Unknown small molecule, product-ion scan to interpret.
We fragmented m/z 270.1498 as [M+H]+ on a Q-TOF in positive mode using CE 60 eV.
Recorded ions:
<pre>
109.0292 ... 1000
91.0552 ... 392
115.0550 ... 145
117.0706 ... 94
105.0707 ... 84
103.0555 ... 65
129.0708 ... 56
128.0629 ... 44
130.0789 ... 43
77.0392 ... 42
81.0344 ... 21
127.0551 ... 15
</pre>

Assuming [M+H]+, subtracting the adduct gives 270.1498 - 1.0073 = 269.1425 Da for the neutral.
10 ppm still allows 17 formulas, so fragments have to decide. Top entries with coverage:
C14H20FNO3 -0.7 ppm, 84%
C9H21ClFN5O +2.4 ppm, 50%
C17H19NO2 +3.5 ppm, 97%
C14H23NO2S -9.0 ppm, 84%
Preferred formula C17H19NO2 -- +3.5 ppm, RDBE 9, strongest fragment support.
Fragment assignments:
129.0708 C10H9+, loss of C7H11NO2
117.0706 C9H9+, loss of C8H11NO2
115.0550 C9H7+, loss of C8H13NO2
109.0292 C6H5O2+, loss of C11H15N
105.0707 C8H9+, loss of C9H11NO2
103.0555 C8H7+, loss of C9H13NO2
91.0552 C7H7+, loss of C10H13NO2; benzyl/tropylium
Each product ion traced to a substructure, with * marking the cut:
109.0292 *C(=O)c1ccoc1C
91.0552 *C(*)c1ccccc1
So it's Cc1occc1C(=O)N1CCC(c2ccccc2)CC1, which fits C17H19NO2.
